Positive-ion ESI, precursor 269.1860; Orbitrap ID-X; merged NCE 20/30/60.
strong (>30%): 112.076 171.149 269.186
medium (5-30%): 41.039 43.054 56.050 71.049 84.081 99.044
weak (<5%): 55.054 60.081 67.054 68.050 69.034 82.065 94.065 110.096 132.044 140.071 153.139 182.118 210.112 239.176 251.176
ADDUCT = [M+H]+
NEUTRAL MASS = 268.1787
CANDIDATE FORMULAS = C14H24N2O3 (+0.1 ppm), C12H26F2N2S (+0.9 ppm), C9H25ClN6O (+3.3 ppm), C8H25N6O2P (+4.0 ppm), C11H25FN2O4 (-4.1 ppm); 6 CHNOPSFCl formulas within 5 ppm
FORMULA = C14H24N2O3
FRAGMENTS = 171.149 C9H19N2O+, 112.076 C6H10NO+, 84.081 C5H10N+, 43.054 C3H7+, 41.039 C3H5+
DIAGNOSTIC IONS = 84.081 = tetrahydropyridinium (piperidine type)
SMILES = CCCNC(=O)C1CCN(C(=O)C2CCOC2)CC1
